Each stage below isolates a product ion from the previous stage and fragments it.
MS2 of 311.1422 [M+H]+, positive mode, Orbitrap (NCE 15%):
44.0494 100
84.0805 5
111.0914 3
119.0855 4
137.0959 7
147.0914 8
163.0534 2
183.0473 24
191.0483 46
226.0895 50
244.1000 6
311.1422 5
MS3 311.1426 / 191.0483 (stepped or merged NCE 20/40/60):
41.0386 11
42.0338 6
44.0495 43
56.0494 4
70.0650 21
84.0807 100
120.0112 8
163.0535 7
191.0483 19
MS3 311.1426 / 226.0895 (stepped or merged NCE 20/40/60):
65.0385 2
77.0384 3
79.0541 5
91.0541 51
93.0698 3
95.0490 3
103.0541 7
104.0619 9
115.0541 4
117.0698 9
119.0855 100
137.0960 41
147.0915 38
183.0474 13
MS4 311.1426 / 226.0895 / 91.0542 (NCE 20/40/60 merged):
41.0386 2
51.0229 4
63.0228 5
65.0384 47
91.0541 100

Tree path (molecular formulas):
C15H23N2O3S+, minus C9H12 gives C6H11N2O3S+
C15H23N2O3S+, minus C4H7NO gives C11H16NO2S+
1. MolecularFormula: C15H22N2O3S
2. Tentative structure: Cc1cc(C)c(S(=O)(=O)N(C)CC(=O)NC2CC2)c(C)c1
